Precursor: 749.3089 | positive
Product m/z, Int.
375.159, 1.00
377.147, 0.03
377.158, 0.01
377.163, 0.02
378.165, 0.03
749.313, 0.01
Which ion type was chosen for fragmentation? [2M+H]+. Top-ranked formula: C16H26N2O6S. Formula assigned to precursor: C32H53N4O12S2+. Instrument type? Bruker timsTOF Pro 2. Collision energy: 20 eV. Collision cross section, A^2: 256.4.
